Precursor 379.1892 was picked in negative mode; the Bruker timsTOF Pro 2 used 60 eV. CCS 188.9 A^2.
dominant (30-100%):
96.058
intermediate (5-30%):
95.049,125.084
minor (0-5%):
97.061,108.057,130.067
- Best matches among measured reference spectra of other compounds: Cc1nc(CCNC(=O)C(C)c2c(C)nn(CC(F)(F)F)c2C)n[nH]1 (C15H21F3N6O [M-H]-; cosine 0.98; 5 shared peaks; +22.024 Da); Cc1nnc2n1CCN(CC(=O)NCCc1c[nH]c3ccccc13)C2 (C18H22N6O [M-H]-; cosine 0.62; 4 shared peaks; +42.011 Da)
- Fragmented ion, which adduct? [M-H]-
- What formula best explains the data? C20H24N6O2
- Identify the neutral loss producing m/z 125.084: C15H14N2O2
- Substructure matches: amide; benzene ring; pyrazole
- Structure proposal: Cc1nc(CCNC(=O)C2CCOC2c2ccnn2-c2ccccc2C)n[nH]1
